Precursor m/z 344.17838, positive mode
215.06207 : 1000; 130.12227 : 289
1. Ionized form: [M+H]+
2. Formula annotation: C21H26ClNO
3. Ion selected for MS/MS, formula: C21H27ClNO+
4. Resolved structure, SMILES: C1CCN(C)C1CCOC(C)(c1ccccc1)c1ccc(Cl)cc1
5. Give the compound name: clemastine
6. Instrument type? Orbitrap ID-X
7. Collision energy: 20% (normalized)
